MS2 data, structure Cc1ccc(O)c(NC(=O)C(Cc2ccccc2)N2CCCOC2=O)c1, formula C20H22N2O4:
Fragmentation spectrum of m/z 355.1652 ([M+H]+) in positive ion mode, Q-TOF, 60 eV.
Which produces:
105.0703 100 C8H9+
130.0654 68 C9H8N+
91.0545 56 C7H7+
132.0813 43 C9H10N+
117.0579 41 C8H7N+
103.0543 33 C8H7+
115.0545 25 C9H7+
118.0647 22 C8H8N+
77.0386 21 C6H5+
79.0541 19 C6H7+
94.0650 18 C6H8N+
119.0727 17 C8H9N+
122.0605 14 C7H8NO+
134.0607 14 C8H8NO+
120.0810 14 C8H10N+
128.0495 12 C9H6N+
128.0621 12 C10H8+
160.1116 9 C11H14N+
107.0491 9 C7H7O+
108.0558 7 C7H8O+
Collision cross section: 182.2
